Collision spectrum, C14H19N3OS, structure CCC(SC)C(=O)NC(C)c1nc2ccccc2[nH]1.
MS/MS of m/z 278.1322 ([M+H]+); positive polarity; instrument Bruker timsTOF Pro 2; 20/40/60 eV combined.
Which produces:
peak_mz	intensity
65.0386	2
89.0422	7
92.0497	17
119.0606	6
145.0765	100
162.1033	10
278.1328	27
